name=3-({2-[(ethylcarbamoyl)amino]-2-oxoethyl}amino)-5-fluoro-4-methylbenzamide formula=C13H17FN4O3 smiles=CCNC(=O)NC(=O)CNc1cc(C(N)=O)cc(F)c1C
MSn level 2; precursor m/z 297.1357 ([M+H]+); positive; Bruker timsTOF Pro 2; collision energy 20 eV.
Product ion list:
weak [<5%] at m/z 192.0481.
medium [5-30%] at m/z 127.0473,129.0646,209.0714,209.0743,235.0406.
strong [>30%] at m/z 164.0517,181.0768,207.0567,207.0611,235.0524.
Collision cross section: 164.5
